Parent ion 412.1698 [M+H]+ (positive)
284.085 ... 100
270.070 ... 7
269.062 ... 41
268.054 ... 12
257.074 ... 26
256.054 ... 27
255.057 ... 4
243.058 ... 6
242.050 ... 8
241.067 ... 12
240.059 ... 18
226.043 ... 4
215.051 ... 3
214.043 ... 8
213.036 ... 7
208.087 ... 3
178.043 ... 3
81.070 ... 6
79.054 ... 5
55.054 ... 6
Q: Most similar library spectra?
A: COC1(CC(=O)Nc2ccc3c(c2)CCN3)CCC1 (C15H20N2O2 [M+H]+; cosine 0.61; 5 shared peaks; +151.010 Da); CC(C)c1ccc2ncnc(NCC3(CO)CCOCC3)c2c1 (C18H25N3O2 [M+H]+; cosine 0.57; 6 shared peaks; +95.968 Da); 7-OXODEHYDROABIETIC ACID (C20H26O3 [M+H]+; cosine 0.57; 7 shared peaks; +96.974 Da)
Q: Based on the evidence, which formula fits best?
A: C22H25N3O3S
Q: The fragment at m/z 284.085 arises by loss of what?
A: C7H12O2
Q: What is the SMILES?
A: COc1ccc(-c2csc3ncnc(N4CCOCC5(CCOCC5)C4)c23)cc1
Q: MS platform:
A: Orbitrap ID-X
Q: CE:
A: NCE 60%
